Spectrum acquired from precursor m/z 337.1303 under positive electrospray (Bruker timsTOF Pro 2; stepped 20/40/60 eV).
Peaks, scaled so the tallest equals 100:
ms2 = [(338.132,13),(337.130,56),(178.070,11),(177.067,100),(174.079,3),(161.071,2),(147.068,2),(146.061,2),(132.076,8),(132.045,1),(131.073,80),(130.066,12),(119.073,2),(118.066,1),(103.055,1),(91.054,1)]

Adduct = [M+H]+
Formula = C18H16N4O3
Smiles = Cn1c(CN2CCc3ccc([N+](=O)[O-])cc32)nc2ccccc2c1=O
Name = 3-methyl-2-[(6-nitro-2,3-dihydro-1H-indol-1-yl)methyl]-3,4-dihydroquinazolin-4-one
